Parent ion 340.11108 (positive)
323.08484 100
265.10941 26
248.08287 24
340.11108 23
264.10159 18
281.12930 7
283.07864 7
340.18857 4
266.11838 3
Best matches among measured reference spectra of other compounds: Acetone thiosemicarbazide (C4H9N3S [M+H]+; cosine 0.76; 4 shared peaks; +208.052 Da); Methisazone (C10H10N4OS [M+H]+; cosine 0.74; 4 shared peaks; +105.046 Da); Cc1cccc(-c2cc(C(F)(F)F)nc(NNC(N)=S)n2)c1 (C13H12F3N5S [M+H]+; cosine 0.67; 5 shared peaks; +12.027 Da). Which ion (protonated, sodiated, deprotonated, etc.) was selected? [M+H]+. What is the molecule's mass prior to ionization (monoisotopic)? 339.1041. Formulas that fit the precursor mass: C18H17N3O2S (-1.0 ppm), C12H16F3N3O5 (-1.2 ppm), C11H17N9S2 (-3.0 ppm), C20H18ClNO2 (+3.5 ppm), C10H16ClF2N7O2 (+4.7 ppm); 36 CHNOPSFCl formulas within 5 ppm. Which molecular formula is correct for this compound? C18H17N3O2S. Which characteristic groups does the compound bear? methoxy; benzene ring; furan. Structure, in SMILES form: COc1cc2c(-c3ccccc3)c(C)oc2cc1C=NNC(N)=S. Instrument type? Orbitrap ID-X. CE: 20% (normalized).
